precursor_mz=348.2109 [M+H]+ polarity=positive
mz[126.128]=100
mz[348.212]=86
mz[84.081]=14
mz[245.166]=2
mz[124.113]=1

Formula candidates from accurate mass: C19H29N3OS (+1.4 ppm), C11H25N9O4 (+1.9 ppm), C14H24F3N7 (-2.6 ppm), C16H33N3OS2 (-8.3 ppm); 28 CHNOPSFCl formulas within 10 ppm
Composition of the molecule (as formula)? C19H29N3OS
Major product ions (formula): 126.128 C8H16N+, 84.081 C5H10N+
Identify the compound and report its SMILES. CC(C)N1CCC(Nc2cccc(C(=O)N3CCSCC3)c2)CC1
MS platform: Bruker timsTOF Pro 2
Which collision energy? stepped 20/40/60 eV
CCS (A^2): 185.8
